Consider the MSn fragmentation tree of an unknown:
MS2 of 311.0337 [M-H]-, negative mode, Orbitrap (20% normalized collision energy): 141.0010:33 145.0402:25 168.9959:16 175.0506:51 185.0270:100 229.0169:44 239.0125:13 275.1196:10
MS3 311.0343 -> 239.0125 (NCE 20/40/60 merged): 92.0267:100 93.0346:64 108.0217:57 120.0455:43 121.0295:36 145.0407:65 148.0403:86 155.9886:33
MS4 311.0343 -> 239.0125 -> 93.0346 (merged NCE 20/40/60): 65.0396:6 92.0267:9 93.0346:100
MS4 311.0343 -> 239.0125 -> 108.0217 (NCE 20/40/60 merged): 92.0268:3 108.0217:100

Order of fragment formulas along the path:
C12H11N2O6S- -(C3H4O2)-> C9H7N2O4S- -(C3H2N2O3S)-> C6H5O-
C12H11N2O6S- -(C3H4O2)-> C9H7N2O4S- -(C3H3N2O2S)-> C6H4O2-
formula	C12H12N2O6S
smiles	CCOc1ccc(S(=O)(=O)Nc2cnoc2)cc1C(=O)O
